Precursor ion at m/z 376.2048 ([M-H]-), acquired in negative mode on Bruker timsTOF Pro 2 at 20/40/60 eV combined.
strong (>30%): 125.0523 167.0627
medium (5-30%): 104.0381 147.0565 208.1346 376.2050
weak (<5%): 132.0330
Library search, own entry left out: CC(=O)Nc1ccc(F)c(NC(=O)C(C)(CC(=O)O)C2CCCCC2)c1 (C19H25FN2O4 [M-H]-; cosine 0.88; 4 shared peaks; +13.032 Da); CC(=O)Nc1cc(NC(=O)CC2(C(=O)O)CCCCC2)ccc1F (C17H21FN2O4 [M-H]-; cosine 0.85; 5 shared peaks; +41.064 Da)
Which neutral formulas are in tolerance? C20H28FN3O3 (+1.6 ppm), C17H33Cl2N5 (+2.1 ppm), C10H29F2N9O2S (-3.2 ppm), C14H30F3N3O5 (-4.5 ppm), C15H31N5O4S (+6.4 ppm); 44 CHNOPSFCl formulas within 10 ppm
Molecular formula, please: C20H28FN3O3
Elucidated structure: CC(=O)Nc1cc(NC(=O)C2(CC(=O)NC(C)(C)C)CCCC2)ccc1F
